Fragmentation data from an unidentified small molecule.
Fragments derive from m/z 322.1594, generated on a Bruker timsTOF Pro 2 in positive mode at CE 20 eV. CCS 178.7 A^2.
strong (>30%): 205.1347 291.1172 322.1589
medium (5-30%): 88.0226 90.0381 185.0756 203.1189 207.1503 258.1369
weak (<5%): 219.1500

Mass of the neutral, [M+H]+ basis: 322.1594 - 1.0073 = 321.1521 Da
Considering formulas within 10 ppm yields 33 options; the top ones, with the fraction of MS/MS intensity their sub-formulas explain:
C9H23N9S2 +1.1 ppm, 100%
C16H23N3O2S +3.2 ppm, 100%
C11H24ClN7S +5.9 ppm, 100%
C9H23N9S2 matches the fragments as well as C16H23N3O2S; still, the formula is C16H23N3O2S (+3.2 ppm, RDBE 7).
Can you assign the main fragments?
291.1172 C15H19N2O2S+, loss of CH5N
258.1369 C15H18N2O2+, loss of CH6NS
207.1503 C12H19N2O+, loss of C4H5NOS
205.1347 C12H17N2O+, loss of C4H7NOS
203.1189 C12H15N2O+, loss of C4H9NOS
90.0381 C3H8NS+, loss of C13H16N2O2
88.0226 C3H6NS+, loss of C13H18N2O2
ID: CCOc1ccccc1N1CCN(C(=O)C2CSCN2)CC1  FORMULA: C16H23N3O2S
